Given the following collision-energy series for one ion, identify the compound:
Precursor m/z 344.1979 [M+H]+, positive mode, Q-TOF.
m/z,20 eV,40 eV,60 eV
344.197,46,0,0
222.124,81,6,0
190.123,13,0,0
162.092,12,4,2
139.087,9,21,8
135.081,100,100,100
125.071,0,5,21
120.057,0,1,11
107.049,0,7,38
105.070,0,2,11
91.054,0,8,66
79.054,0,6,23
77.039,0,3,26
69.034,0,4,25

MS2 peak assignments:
222.124 C11H16N3O2+, 190.123 C12H16NO+, 162.092 C10H12NO+, 135.081 C9H11O+, 125.071 C6H9N2O+, 120.057 C6H6N3+, 107.049 C7H7O+, 105.070 C8H9+
What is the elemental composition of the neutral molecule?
C19H25N3O3
What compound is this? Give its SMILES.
CC1CC1c1ccc(CN(Cc2cc(=O)n(C)c(=O)n2C)C2CC2)o1
